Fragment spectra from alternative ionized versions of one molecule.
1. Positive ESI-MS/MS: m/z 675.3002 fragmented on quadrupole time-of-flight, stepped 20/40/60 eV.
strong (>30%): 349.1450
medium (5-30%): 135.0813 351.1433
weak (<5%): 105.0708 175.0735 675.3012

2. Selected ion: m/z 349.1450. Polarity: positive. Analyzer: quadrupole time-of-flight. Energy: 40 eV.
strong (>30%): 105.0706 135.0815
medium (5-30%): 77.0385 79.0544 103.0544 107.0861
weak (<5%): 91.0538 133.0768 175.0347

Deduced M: 326.1555 from 675.3002 as [2M+Na]+, 326.1558 from 349.1450 as [M+Na]+.
Formula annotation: C17H26O4S. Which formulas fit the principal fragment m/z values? from the [M+Na]+ precursor, 135.0815 C9H11O+; 107.0861 C8H11+; 105.0706 C8H9+; 103.0544 C8H7+; 79.0544 C6H7+. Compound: 1-{[(2-methoxy-5-methylphenyl)methanesulfonyl]methyl}-4-methylcyclohexan-1-ol. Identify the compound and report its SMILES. Cc1ccc(OC)c(CS(=O)(=O)CC2(O)CCC(C)CC2)c1.
